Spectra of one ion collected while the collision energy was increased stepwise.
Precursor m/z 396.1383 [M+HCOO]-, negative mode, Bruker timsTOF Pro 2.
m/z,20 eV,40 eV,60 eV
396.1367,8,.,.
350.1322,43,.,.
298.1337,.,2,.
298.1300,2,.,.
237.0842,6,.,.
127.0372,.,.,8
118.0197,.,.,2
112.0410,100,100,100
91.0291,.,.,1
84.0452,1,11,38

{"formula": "C17H19F2N3O3", "smiles": "CNC(=O)C1CC(=O)N(C2CN(C(=O)Cc3cc(F)ccc3F)C2)C1"}
